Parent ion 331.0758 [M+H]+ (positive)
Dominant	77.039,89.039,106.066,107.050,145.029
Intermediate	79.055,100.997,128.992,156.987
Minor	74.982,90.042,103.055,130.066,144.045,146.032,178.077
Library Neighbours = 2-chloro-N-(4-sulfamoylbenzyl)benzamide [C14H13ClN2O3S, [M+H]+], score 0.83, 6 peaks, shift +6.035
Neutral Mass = 330.0674
Formula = C16H14N2O4S
Fragments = 145.029 C9H5O2+; 130.066 C9H8N+; 106.066 C7H8N+; 89.039 C7H5+; 79.055 C6H7+; 77.039 C6H5+
Groups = amide; sulfonamide; benzene ring; furan
Smiles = NS(=O)(=O)c1ccc(CNC(=O)c2cc3ccccc3o2)cc1
Instrument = Bruker timsTOF Pro 2
Collision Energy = 60 eV
Ccs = 182.6
